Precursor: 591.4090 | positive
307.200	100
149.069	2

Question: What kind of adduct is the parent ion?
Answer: [2M+Na]+
Question: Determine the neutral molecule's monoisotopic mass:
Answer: 284.2100
Question: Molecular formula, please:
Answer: C15H28N2O3
Question: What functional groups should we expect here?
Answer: ester, amide, methoxy, tertiary amine, piperazine
Question: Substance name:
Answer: methyl 3,3-dimethyl-5-oxo-5-(2,2,4-trimethylpiperazin-1-yl)pentanoate
Question: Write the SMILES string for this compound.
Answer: COC(=O)CC(C)(C)CC(=O)N1CCN(C)CC1(C)C
Question: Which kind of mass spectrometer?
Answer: Bruker timsTOF Pro 2
Question: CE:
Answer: 60 eV
Question: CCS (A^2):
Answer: 242.4
